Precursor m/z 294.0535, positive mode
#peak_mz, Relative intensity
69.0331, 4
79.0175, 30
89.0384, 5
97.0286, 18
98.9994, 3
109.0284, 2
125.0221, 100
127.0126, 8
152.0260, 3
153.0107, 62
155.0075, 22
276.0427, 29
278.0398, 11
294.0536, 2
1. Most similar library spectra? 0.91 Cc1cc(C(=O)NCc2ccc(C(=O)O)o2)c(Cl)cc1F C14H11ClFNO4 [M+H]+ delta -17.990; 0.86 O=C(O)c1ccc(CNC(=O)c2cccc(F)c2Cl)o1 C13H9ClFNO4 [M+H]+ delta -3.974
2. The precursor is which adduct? [M+H]+
3. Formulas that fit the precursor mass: C10H13F2N3OS2 (-2.0 ppm), C14H12ClNO4 (+2.5 ppm), C12H17ClFNS2 (-4.3 ppm), C10H16NO5PS (-8.4 ppm); 58 CHNOPSFCl formulas within 10 ppm
4. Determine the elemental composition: C14H12ClNO4
5. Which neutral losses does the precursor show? H2O (water) to 276.0427
6. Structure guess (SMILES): Cc1cc(Cl)ccc1C(=O)NCc1ccc(C(=O)O)o1
7. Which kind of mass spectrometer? Bruker timsTOF Pro 2
8. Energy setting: 20/40/60 eV combined
9. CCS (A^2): 166.8
